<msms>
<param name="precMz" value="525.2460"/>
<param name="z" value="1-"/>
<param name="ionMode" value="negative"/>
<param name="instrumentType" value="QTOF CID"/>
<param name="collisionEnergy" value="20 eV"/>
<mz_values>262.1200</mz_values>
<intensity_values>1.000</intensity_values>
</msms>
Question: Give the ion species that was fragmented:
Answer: [2M-H]-
Question: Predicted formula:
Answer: C13H17N3O3
